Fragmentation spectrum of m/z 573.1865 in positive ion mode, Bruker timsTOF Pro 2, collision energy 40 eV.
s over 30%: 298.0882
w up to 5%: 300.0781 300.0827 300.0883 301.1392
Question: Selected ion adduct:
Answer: [2M+Na]+
Question: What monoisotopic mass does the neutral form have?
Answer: 275.0980
Question: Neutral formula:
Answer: C15H17NO2S
